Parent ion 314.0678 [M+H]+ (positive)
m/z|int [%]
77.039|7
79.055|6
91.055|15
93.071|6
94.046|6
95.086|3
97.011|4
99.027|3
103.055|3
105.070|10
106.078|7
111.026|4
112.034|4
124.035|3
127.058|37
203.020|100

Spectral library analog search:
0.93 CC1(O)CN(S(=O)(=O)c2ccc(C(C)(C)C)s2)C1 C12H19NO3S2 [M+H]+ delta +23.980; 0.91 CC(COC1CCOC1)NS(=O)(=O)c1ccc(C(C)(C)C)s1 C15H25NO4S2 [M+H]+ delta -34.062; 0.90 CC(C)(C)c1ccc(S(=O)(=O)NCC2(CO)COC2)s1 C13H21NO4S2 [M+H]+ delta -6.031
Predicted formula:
C11H17F2NO3S2
Give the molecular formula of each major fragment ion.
203.020 C8H11O2S2+, 127.058 C7H11S+, 94.046 C3H6F2N+
Structure, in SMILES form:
O=S(=O)(NCC(F)(F)CO)c1ccc(C(C)(C)C)s1
MS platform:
Bruker timsTOF Pro 2
Energy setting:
20/40/60 eV combined
CCS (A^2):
180.6
